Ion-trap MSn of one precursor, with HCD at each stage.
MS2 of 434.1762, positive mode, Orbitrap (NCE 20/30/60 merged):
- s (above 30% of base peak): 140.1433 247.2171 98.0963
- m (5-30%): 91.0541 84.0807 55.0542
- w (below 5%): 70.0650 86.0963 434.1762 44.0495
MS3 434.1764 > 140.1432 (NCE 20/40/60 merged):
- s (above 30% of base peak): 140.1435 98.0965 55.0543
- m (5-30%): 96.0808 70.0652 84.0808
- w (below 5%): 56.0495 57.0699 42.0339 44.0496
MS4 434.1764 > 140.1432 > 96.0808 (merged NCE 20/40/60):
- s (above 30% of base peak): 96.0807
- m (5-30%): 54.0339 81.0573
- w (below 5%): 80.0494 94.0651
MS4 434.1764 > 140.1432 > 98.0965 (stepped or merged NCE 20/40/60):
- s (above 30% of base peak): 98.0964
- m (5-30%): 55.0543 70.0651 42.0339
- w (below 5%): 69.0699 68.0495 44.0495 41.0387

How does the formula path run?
C23H30Cl2N3O+ -(C14H12Cl2N2O)-> C9H18N+ -(C3H8)-> C6H10N+
C23H30Cl2N3O+ -(C14H12Cl2N2O)-> C9H18N+ -(C3H6)-> C6H12N+
Adduct	[M+H]+
Formula	C23H29Cl2N3O
Name	NAcM-OPT
Smiles	CCCCN1CCC(N(Cc2ccccc2)C(=O)Nc2ccc(Cl)c(Cl)c2)CC1
